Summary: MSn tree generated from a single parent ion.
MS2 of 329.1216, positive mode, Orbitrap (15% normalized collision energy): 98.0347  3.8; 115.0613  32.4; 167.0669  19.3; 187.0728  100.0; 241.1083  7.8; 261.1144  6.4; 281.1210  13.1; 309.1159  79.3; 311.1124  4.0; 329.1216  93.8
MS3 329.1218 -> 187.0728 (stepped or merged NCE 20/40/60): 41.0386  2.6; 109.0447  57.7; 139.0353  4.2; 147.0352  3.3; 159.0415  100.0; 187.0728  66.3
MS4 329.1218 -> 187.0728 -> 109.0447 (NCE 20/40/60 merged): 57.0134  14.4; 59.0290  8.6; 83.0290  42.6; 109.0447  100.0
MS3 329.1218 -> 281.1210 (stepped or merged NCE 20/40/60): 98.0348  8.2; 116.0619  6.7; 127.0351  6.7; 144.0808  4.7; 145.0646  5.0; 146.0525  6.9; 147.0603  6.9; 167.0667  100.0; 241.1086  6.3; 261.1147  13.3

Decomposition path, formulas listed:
C14H16F3N4O2+ -(C4H6N4O2)-> C10H10F3+ -(C3H4F2)-> C7H6F+
C14H16F3N4O2+ -(CHFO)-> C13H15F2N4O+
Adduct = [M+H]+
Formula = C14H15F3N4O2
Smiles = CC(C)(C(=O)NCc1n[nH]c(=O)[nH]1)c1cccc(C(F)(F)F)c1
